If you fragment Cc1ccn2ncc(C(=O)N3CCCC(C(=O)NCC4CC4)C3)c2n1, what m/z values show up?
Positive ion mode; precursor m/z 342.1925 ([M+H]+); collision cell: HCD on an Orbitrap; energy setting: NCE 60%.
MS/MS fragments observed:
low (≤ 5 %) at m/z 132.0556 [C7H6N3+] / 150.0661.
mid (5–30 %) at m/z 105.0446 [C6H5N2+].
high (> 30 %) at m/z 160.0504 [C8H6N3O+] / 178.0610.
